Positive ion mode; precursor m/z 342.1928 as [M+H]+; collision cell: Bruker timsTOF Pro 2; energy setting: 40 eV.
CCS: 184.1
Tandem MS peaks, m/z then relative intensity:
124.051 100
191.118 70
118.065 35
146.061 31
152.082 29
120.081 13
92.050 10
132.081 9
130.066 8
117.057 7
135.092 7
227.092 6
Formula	C18H23N5O2
Smiles	CCOc1cncc(NCC2CC(=O)N(CC)C2c2cccnc2)n1
Name	(4S,5R)-4-{[(6-ethoxypyrazin-2-yl)amino]methyl}-1-ethyl-5-(pyridin-3-yl)pyrrolidin-2-one
